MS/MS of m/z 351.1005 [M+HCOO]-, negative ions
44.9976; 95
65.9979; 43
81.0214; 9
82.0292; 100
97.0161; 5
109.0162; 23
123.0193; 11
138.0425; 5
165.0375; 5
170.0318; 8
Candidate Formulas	C12H22ClF3OS (-2.9 ppm), C13H17F3N2OS (+3.0 ppm), C15H18N2O3S (-5.0 ppm); 26 CHNOPSFCl formulas within 5 ppm
Formula	C15H18N2O3S
Precursor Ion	C16H19N2O5S-
Smiles	Cc1oncc1C(=O)NCC1(c2cccs2)CCOCC1
Instrument	Orbitrap ID-X
Collision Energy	NCE 60
